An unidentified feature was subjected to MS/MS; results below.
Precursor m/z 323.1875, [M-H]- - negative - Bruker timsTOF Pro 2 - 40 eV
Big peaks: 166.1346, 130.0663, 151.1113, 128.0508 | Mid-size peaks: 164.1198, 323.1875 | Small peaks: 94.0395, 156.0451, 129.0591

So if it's [M-H]-, the molecule itself is 323.1875 + 1.0073 = 324.1948 Da.
Elemental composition C19H24N4O (-0.7 ppm, RDBE 10), picked from 23 formulas within 10 ppm.
The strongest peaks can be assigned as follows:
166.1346 C9H16N3-, loss of C10H7NO
164.1198 C9H14N3-, loss of C10H9NO
130.0663 C9H8N-, loss of C10H15N3O
128.0508 C9H6N-, loss of C10H17N3O
Observed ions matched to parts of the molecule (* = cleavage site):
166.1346 *Nc1cc(CCC(C)C)nn1C
164.1198 *Nc1cc(CCC(C)C)nn1C
130.0663 *Cc1c[nH]c2ccccc12
128.0508 *Cc1c[nH]c2ccccc12
Answer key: 2-(1H-indol-3-yl)-N-[1-methyl-3-(3-methylbutyl)-1H-pyrazol-5-yl]acetamide (C19H24N4O); SMILES Cn1nc(CCC(C)C)cc1NC(=O)Cc1c[nH]c2ccccc12
